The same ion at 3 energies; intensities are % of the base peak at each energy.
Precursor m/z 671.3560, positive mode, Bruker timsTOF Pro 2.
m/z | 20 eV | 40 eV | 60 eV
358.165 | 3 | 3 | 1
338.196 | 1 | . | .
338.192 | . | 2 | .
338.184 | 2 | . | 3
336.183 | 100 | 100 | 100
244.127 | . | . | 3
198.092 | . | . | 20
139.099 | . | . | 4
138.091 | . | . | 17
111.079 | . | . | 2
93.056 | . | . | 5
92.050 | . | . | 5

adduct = [2M+H]+
fragments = 336.183 C19H22N5O+; 198.092 C13H12NO+
formula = C19H21N5O
smiles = Cc1nnc2n1CCN(Cc1ccc(OCc3ccccn3)cc1)C2
